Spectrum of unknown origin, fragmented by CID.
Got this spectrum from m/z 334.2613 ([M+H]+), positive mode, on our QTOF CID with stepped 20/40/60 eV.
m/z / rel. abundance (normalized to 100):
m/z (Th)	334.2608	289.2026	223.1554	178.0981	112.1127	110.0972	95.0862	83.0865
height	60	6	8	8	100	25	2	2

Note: [M+H]+ assumed; M = 334.2613 - 1.0073 = 333.2540 Da.
7 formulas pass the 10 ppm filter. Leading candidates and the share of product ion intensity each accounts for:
C15H32FN5O2 +0.1 ppm, 90%
C16H36N3O2P -1.5 ppm, 95%
C18H31N5O +3.5 ppm, 100%
C18H39NS2 +4.9 ppm, 77%
C15H35N5OS -6.6 ppm, 86%
Highest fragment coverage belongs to C18H31N5O, which deviates by +3.5 ppm and has RDBE 6.
Interpreting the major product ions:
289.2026 C16H25N4O+, loss of dimethylamine or ethylamine (C2H7N)
223.1554 C11H19N4O+, loss of C7H13N
178.0981 C9H12N3O+, loss of C9H20N2
112.1127 C7H14N+, loss of C11H18N4O
110.0972 C7H12N+, loss of C11H20N4O
In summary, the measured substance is CC1CC(CN2CCC(c3nc(C(=O)N(C)C)c[nH]3)CC2)CCN1, of composition C18H31N5O.
